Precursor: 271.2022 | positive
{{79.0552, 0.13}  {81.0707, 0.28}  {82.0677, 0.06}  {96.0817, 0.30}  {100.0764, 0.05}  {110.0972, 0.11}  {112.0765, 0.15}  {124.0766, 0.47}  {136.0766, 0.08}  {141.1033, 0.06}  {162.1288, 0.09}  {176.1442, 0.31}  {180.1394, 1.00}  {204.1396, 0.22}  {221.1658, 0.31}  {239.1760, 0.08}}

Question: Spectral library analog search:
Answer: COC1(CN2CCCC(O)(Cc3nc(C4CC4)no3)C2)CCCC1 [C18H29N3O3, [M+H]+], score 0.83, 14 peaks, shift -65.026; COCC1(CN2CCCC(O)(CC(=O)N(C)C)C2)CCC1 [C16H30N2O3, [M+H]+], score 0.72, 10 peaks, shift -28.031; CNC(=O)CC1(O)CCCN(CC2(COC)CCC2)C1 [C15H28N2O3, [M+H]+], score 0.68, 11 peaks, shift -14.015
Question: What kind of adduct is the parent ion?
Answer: [M+H]+
Question: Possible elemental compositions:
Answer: C14H26N2O3 (+2.1 ppm), C12H23FN6 (-7.0 ppm), C14H26F4 (-7.9 ppm); 4 CHNOPSFCl formulas within 10 ppm
Question: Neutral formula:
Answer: C14H26N2O3
Question: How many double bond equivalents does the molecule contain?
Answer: 3
Question: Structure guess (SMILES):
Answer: COC1(CN2CCCC(O)(CC(N)=O)C2)CCCC1
Question: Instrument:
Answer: Bruker timsTOF Pro 2
Question: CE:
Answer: 40 eV
Question: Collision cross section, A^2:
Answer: 161.6
